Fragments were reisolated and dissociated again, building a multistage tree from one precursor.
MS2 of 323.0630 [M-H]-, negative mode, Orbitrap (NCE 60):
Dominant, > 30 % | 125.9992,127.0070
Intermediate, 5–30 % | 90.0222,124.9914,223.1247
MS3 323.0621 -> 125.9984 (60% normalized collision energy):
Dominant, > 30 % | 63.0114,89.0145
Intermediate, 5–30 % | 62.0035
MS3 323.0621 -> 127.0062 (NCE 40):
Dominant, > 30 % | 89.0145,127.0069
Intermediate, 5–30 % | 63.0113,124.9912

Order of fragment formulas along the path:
C15H16ClN2O2S- -(C10H13O2S)-> C5H3ClN2-
C15H16ClN2O2S- -(C10H12O2S)-> C5H4ClN2-
Best-fit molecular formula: C15H17ClN2O2S. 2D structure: Cc1cc(C)c(C)c(S(=O)(=O)Nc2ccc(Cl)cn2)c1C.
